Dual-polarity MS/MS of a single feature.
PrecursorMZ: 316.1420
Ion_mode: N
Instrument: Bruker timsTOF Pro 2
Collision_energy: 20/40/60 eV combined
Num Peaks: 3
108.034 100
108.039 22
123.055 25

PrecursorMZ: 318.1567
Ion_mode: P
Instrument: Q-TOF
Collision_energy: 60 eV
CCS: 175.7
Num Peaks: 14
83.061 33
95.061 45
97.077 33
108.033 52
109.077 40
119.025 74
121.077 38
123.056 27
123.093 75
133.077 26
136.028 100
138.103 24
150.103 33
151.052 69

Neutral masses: 317.1493 from 316.1420 as [M-H]-; 317.1494 from 318.1567 as [M+H]+.
formula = C15H19N5O3
fragments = from the [M-H]- precursor, 123.055 C6H7N2O-
smiles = COc1ccc(NC(=O)NC2CCOC2c2nccn2C)cn1
